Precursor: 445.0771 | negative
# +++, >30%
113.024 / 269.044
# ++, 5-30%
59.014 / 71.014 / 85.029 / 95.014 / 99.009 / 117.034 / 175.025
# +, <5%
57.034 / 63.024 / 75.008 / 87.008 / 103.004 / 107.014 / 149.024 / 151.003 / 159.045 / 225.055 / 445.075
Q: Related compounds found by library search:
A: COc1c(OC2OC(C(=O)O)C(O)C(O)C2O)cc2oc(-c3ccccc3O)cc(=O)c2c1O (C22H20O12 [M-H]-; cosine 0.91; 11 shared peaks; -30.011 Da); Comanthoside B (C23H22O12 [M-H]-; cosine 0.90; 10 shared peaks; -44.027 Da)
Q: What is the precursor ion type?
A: [M-H]-
Q: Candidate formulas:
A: C21H18O11 (-1.2 ppm), C17H14F4N4O6 (-1.3 ppm), C20H13F3N4O5 (+1.3 ppm), C25H16ClF5 (-3.8 ppm), C11H18ClF6N6O2P (+5.0 ppm); 184 CHNOPSFCl formulas within 5 ppm
Q: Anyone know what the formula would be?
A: C21H18O11
Q: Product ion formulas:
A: 269.044 C15H9O5-, 175.025 C6H7O6-, 113.024 C5H5O3-, 85.029 C4H5O2-, 59.014 C2H3O2-
Q: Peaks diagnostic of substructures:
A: 175.025 = glucuronate minus water; 113.024 = hexuronic-acid or hexose ring fragment; 59.014 = acetate or sugar cross-ring ion
Q: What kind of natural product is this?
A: Shikimates and Phenylpropanoids / Flavonoids / Flavones
Q: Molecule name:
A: apigenin-7-O-glucuronide
Q: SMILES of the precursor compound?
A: c12cc(OC3OC(C(=O)O)C(O)C(O)C3O)cc(O)c1c(=O)cc(-c1ccc(O)cc1)o2
Q: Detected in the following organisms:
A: Tanacetum parthenium, Scutellaria baicalensis and others
Q: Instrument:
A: Orbitrap ID-X
Q: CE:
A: stepped or merged NCE 20/30/60
